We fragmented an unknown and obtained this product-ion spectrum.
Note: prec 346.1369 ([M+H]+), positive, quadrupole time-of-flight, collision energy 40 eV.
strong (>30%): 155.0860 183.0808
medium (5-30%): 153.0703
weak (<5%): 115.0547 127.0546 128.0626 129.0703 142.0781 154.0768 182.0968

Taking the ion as [M+H]+, the neutral mass is 346.1369 - 1.0073 = 345.1296 Da.
Accurate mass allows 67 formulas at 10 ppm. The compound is C18H17F2N3O2 (+2.1 ppm, 11 rings plus double bonds).
Sub-formulas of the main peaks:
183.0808 C13H11O+, loss of C5H7F2N3O
155.0860 C12H11+, loss of C6H7F2N3O2
153.0703 C12H9+, loss of C6H9F2N3O2
Substructure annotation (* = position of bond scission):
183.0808 *C(=O)c1c(C)ccc2cc(C)ccc12
155.0860 *c1c(C)ccc2cc(C)ccc12
153.0703 *c1c(C)ccc2cc(C)ccc12
ID: Cc1ccc2c(C(=O)NC(C)c3noc(C(F)F)n3)c(C)ccc2c1  FORMULA: C18H17F2N3O2
A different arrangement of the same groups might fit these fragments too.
